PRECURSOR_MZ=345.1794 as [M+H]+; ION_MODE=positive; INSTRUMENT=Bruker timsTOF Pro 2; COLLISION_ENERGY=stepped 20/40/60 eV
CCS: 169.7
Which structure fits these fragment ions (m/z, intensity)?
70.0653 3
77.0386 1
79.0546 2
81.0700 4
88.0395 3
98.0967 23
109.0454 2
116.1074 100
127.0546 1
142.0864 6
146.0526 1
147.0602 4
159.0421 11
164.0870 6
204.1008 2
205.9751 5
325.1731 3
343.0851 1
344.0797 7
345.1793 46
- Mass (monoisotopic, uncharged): 344.1712
- Candidate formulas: C16H28ClF3O2 (-2.5 ppm), C17H23F3N2O2 (+2.8 ppm), C22H26ClF (+4.1 ppm), C12H30ClN4O3P (-6.6 ppm), C22H23F3 (-8.9 ppm); 51 CHNOPSFCl formulas within 10 ppm
- So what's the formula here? C17H23F3N2O2
- Which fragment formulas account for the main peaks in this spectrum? 325.1731 C17H23F2N2O2+; 164.0870 C10H11FN+; 159.0421 C8H6F3+; 147.0602 C10H8F+; 142.0864 C7H12NO2+; 116.1074 C6H14NO+; 98.0967 C6H12N+; 81.0700 C6H9+
- Molecular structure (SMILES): CC(Cc1ccccc1C(F)(F)F)NC(=O)N1CCCC(CO)C1
